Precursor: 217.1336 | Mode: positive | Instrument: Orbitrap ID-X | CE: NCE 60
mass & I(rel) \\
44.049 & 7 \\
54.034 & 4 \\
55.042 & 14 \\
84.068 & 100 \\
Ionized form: [M+H]+. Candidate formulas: C13H16N2O (+0.3 ppm). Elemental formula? C13H16N2O. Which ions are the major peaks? 84.068 C4H8N2+, 55.042 C3H5N+, 54.034 C3H4N+, 44.049 C2H6N+. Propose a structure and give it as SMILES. c1ccc(C2CC2)c(OCC2=NCCN2)c1. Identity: cirazoline.
